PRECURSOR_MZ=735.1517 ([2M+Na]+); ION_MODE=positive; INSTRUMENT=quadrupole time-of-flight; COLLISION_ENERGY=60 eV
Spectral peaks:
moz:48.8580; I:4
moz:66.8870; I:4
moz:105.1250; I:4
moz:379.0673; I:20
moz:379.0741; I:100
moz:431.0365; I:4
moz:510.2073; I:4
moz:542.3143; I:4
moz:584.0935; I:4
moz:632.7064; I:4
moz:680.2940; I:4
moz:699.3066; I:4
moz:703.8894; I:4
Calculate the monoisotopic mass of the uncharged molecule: 356.0806
Best-fit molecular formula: C16H15F3N2O2S
Elemental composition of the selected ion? C32H30F6N4NaO4S2+
Determine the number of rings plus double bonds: 9
